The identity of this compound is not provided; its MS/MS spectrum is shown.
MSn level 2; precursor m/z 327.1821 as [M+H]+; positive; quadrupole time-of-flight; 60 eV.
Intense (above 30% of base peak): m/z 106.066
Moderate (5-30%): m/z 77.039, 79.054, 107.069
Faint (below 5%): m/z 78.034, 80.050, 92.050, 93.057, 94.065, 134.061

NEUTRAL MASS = 326.1743
FORMULA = C18H22N4O2
RDBE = 10
GROUPS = amide, urea, benzene ring, pyridine
SMILES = CCNC(=O)NCc1ccc(NC(=O)CCc2cccnc2)cc1
NAME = N-(4-{[(ethylcarbamoyl)amino]methyl}phenyl)-3-(pyridin-3-yl)propanamide
